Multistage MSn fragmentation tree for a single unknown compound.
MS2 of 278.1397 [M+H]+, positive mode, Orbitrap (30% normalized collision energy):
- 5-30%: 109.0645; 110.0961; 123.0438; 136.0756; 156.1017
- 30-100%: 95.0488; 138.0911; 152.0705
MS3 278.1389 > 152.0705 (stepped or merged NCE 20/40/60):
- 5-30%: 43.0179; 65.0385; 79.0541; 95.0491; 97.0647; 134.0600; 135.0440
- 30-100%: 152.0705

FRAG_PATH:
C15H20NO4+ -(C7H10O2)-> C8H10NO2+
- Based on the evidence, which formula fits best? C15H19NO4
- Proposed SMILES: Cc1ccc(CC(=O)N2CCC3(CC2)CC3C(=O)O)o1
